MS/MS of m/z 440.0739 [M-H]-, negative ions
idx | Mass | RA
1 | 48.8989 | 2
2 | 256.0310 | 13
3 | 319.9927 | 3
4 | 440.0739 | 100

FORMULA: C21H19N3O4S2
SMILES: Cc1ccc(C)c(NS(=O)(=O)c2ccc(NC3=NS(=O)(=O)c4ccccc43)cc2)c1
NAME: N-(2,5-dimethylphenyl)-4-[(1,1-dioxido-1,2-benzisothiazol-3-yl)amino]benzenesulfonamide
INSTRUMENT: Orbitrap ID-X
COLLISION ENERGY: NCE 20
